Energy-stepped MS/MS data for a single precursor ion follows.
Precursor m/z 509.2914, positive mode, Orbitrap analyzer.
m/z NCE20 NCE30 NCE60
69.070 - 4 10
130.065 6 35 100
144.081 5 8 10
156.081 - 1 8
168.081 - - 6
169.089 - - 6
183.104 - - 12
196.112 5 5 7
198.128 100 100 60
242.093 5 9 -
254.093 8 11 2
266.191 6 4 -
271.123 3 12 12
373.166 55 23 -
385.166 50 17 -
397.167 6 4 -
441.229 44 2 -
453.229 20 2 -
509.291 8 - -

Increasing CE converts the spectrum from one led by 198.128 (C14H16N+) to one led by 130.065 (C9H8N+).
{"adduct": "[M+H]+", "formula": "C32H36N4O2", "name": "Amauromine", "smiles": "C=CC(C)(C)C12CC3C(=O)N4C(CC5(C(C)(C)C=C)c6ccccc6NC45)C(=O)N3C1Nc1ccccc12"}
